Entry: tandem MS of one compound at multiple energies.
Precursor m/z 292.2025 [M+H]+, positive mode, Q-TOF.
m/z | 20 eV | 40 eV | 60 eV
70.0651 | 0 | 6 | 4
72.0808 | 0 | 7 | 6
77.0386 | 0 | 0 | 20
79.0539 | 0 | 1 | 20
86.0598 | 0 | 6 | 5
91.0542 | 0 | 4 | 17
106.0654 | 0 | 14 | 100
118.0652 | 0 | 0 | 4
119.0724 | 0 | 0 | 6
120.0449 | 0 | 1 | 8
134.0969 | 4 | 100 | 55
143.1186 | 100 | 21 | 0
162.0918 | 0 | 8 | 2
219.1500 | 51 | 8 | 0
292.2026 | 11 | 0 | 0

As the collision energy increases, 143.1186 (C7H15N2O+) gives way to 106.0654 (C7H8N+) as the dominant ion.
1. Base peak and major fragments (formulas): 219.1500 C13H19N2O+, 143.1186 C7H15N2O+, 134.0969 C9H12N+, 106.0654 C7H8N+, 91.0542 C7H7+, 79.0539 C6H7+, 77.0386 C6H5+
2. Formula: C16H25N3O2
3. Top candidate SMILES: CCN(CC(=O)N(C)C)CC(=O)N(CC)c1ccccc1
